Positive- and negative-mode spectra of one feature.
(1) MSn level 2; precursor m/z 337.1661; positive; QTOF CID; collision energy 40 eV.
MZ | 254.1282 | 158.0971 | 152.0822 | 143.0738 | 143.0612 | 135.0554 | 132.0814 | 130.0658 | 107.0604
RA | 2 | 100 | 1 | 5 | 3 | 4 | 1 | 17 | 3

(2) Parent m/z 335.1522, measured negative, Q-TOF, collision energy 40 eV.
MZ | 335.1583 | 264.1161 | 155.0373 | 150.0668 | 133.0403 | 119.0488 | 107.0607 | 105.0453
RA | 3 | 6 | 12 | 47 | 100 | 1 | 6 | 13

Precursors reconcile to 336.1588 from 337.1661 as [M+H]+, 336.1595 from 335.1522 as [M-H]-.
- Molecular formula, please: C19H20N4O2
- For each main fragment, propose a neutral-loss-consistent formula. from the [M+H]+ precursor, 158.0971 C11H12N+, 143.0738 C10H9N+, 143.0612 C9H7N2+, 135.0554 C7H7N2O+, 130.0658 C9H8N+
- Candidate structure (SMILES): CCn1cc(CC(=O)Nc2ccc(NC(N)=O)cc2)c2ccccc21
